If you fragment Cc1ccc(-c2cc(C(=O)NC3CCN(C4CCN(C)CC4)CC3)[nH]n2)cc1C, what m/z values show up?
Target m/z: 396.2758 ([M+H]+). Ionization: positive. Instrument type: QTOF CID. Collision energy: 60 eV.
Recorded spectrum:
70.0658 111 C4H8N+
82.0657 20 C5H8N+
83.0732 35 C5H9N+
96.0812 57 C6H10N+
98.0971 999 C6H12N+
198.1032 24 C12H12N3+
199.0872 87 C12H11N2O+
CCS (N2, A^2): 211.3
